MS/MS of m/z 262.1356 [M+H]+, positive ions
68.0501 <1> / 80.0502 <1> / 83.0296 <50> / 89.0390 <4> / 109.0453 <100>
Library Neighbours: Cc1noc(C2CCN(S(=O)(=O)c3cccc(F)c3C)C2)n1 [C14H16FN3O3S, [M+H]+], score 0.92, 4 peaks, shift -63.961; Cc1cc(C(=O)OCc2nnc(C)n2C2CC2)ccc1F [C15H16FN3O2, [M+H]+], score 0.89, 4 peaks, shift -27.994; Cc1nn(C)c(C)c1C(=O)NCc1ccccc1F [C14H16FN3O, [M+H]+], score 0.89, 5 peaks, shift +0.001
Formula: C14H16FN3O
Precursor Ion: C14H17FN3O+
Fragments: 109.0453 C7H6F+; 89.0390 C7H5+
Diagnostic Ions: 109.0453 = fluorobenzyl
Smiles: n1c(C)cc(C)n1CC(=O)NCc1ccc(F)cc1
Instrument: Bruker timsTOF Pro 2
Collision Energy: 60 eV
Ccs: 164.0
